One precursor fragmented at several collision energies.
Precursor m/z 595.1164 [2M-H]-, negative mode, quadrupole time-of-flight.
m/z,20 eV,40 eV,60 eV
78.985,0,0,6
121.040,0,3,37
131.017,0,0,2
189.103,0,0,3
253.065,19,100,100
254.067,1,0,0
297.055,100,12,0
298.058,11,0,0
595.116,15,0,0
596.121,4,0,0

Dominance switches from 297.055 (C12H13N2O5S-) to 253.065 (C11H13N2O3S-) across the collision energy range.
Question: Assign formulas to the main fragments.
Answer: 297.055 C12H13N2O5S-; 253.065 C11H13N2O3S-; 121.040 C6H5N2O-
Question: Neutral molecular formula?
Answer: C12H14N2O5S
Question: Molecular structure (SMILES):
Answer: O=C(O)c1cccc(C(=O)NC2CCCS(=O)(=O)C2)n1
